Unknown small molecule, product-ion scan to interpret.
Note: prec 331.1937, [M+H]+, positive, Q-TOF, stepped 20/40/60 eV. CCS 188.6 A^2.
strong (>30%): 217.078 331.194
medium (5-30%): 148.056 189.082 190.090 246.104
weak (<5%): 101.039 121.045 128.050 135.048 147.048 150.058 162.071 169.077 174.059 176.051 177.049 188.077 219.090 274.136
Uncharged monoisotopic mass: 330.1856. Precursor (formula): C18H24FN4O+. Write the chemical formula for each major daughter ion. 246.104 C13H13FN3O+, 217.078 C12H10FN2O+, 190.090 C11H11FN2+, 189.082 C11H10FN2+, 176.051 C10H7FNO+, 169.077 C11H9N2+, 162.071 C10H9FN+, 148.056 C9H7FN+. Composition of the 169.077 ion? C11H9N2+. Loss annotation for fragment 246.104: C5H11N. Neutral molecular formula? C18H23FN4O. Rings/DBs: 9. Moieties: amide, secondary amine, benzene ring, piperazine, pyrazole, aryl fluoride. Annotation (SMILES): N1C(C)CN(C(=O)c2ccc(-n3nc(C)cc3C)c(F)c2)CC1C. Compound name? 1-[4-(3,5-dimethyl-1H-pyrazol-1-yl)-3-fluorobenzoyl]-3,5-dimethylpiperazine.
